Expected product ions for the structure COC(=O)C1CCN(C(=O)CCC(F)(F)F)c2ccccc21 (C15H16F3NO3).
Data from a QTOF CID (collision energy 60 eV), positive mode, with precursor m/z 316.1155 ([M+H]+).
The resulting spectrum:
over 30%: 132.081 / 117.058 [C5H8FNO+]
5 to 30%: 77.020 [C3H3F2+] / 115.055 [C9H7+] / 130.066 [C6H9FNO+] / 97.027 [C3H4F3+] / 131.073 [C9H9N+] / 105.070 [C8H9+]
